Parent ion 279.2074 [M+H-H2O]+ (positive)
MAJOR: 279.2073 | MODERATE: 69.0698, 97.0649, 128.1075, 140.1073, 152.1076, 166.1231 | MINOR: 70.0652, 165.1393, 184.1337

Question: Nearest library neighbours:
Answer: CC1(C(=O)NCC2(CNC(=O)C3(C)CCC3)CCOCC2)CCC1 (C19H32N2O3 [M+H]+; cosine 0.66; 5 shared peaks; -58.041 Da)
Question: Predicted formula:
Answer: C16H28N2O3
Question: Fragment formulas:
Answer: 152.1076 C9H14NO+, 128.1075 C7H14NO+, 97.0649 C6H9O+
Question: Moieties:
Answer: amide; alcohol
Question: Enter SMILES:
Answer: CN(CC(O)CNC(=O)C1(C)CCC1)C(=O)C1(C)CCC1
Question: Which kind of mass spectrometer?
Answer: Bruker timsTOF Pro 2
Question: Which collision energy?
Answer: 20 eV
Question: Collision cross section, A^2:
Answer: 166.3
